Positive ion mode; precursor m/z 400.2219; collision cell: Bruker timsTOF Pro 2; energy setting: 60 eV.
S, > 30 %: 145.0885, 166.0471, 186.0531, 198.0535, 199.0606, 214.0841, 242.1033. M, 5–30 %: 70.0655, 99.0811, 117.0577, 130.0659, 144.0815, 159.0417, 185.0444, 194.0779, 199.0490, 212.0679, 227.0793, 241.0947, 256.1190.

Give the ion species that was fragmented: [M+H]+. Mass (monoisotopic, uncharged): 399.2134. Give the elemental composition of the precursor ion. C20H29F3N3O2+. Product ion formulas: 242.1033 C12H13F3N2+, 241.0947 C12H12F3N2+, 214.0841 C11H11F3N+, 199.0606 C10H8F3N+, 198.0535 C10H7F3N+, 194.0779 C11H10F2N+, 186.0531 C9H7F3N+, 159.0417 C8H6F3+. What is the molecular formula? C20H28F3N3O2. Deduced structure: COCC1(C(=O)NCc2cc(C(F)(F)F)ccc2N2CCN(C)CC2)CCC1.
